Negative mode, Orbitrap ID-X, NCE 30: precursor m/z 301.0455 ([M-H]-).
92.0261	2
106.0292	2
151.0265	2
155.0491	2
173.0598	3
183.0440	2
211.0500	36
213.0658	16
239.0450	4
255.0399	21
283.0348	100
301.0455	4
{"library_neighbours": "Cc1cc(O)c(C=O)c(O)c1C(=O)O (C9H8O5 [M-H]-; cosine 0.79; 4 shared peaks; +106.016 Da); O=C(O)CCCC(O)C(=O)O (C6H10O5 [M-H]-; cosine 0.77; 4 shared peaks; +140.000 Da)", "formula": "C14H10N2O6", "groups": "carboxylic acid; phenol; benzene ring", "smiles": "O=C(O)c1cc(N=Nc2ccc(O)c(C(=O)O)c2)ccc1O", "name": "Olsalazine"}
